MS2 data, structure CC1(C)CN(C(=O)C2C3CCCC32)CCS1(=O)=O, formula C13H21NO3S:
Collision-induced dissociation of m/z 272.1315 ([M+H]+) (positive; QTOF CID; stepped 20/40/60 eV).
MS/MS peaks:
- High (> 30 %): 81.070 [C6H9+], 109.065 [C7H9O+]
- Mid (5–30 %): 77.038 [C6H5+], 79.054 [C6H7+]
Collision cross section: 162.3
